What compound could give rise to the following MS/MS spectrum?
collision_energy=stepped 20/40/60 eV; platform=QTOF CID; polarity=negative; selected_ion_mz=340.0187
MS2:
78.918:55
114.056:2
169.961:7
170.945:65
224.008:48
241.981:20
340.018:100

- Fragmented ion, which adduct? [M-H]-
- Write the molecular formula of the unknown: C14H16BrNO4
- What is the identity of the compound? 1-[2-(3-bromophenoxy)propanoyl]pyrrolidine-3-carboxylic acid
- Deduced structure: CC(Oc1cccc(Br)c1)C(=O)N1CCC(C(=O)O)C1
